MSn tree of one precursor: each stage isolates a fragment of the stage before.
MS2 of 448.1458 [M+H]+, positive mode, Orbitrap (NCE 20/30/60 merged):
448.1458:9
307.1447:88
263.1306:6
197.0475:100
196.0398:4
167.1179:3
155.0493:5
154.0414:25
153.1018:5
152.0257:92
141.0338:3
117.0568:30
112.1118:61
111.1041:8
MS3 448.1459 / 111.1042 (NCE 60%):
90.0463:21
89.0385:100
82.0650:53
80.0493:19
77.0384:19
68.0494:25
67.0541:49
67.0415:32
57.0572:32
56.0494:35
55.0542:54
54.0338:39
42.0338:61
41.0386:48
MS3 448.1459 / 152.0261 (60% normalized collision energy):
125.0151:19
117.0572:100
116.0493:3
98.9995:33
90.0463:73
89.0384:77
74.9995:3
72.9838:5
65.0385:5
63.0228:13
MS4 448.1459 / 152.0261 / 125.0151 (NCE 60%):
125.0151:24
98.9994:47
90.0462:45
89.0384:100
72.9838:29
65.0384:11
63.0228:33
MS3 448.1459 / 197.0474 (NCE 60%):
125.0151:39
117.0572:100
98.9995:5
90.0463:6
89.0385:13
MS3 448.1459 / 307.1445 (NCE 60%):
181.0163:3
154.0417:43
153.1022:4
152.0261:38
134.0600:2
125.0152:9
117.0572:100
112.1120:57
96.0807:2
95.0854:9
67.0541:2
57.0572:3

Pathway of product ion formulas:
C22H27ClN3O3S+, minus C15H14ClN2O3S gives C7H13N+
C22H27ClN3O3S+, minus C14H20N2O3S gives C8H7ClN+, minus CHN gives C7H6Cl+
C22H27ClN3O3S+, minus C13H17NO2S gives C9H10ClN2O+
FORMULA: C22H26ClN3O3S
SMILES: Cc1cc(Cl)ccc1N(CC(=O)NN=C1CCCCCC1)S(=O)(=O)c1ccccc1
